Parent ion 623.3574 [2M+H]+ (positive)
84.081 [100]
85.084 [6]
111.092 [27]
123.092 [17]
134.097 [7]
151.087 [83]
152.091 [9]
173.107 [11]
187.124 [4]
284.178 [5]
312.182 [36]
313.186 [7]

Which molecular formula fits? C17H21N5O
Precursor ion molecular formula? C34H43N10O2+
Can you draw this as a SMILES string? Cc1ccc2c(c1)CCN2C(=O)c1cn(CC2CCCN2)nn1
Instrument: Bruker timsTOF Pro 2
CE: 40 eV
Collision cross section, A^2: 244.8
